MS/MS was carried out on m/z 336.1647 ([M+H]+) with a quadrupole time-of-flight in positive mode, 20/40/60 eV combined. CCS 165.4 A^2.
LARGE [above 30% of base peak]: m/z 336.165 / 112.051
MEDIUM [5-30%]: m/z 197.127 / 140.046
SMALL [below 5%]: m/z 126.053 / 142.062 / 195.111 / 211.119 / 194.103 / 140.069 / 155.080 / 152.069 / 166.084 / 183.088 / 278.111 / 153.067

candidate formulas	C13H20F3N5O2 (+1.5 ppm), C10H21F4N5O3 (-1.9 ppm), C16H27F2NS2 (+6.3 ppm), C11H19F6N5 (+8.8 ppm), C12H22FN5O5 (-9.2 ppm); 34 CHNOPSFCl formulas within 10 ppm
formula	C13H20F3N5O2
fragments	211.119 C9H15N4O2+; 197.127 C8H16F3N2+; 195.111 C8H14F3N2+; 142.062 C5H8N3O2+; 140.046 C5H6N3O2+; 126.053 C4H7F3N+
groups	amide, tertiary amine, trifluoromethyl
smiles	CC1CN(CC(F)(F)F)CCN(C(=O)Cn2ncn(C)c2=O)C1
